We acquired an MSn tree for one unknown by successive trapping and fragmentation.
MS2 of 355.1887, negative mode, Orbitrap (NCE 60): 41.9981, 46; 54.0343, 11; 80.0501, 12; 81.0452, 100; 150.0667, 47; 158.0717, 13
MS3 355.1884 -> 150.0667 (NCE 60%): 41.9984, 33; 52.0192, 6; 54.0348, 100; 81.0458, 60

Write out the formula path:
C18H23N6O2- -(C11H15N3O)-> C7H8N3O-
- Adduct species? [M-H]-
- Based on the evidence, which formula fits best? C18H24N6O2
- Elucidated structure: Cc1cn[nH]c1C(=O)N1CCN(C(=O)c2[nH]ncc2C)C2CCCCC21
